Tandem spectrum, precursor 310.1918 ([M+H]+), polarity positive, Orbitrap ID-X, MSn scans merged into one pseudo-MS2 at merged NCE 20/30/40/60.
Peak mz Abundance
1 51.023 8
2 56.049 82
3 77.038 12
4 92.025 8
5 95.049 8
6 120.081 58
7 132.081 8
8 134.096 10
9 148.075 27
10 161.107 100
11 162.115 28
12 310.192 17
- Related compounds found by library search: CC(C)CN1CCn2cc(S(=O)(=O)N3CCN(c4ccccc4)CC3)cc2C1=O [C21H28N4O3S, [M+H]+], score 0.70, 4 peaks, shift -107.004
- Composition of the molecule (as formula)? C19H23N3O
- Determine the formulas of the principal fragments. 162.115 C10H14N2+; 161.107 C10H13N2+; 148.075 C9H10NO+; 120.081 C8H10N+; 56.049 C3H6N+
- Identity: N-(1-(4-METHOXYPHENYL)ETHYLIDENE)-4-PHENYL-1-PIPERAZINAMINE
- Which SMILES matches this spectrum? c1cccc(N2CCN(N=C(C)c3ccc(OC)cc3)CC2)c1
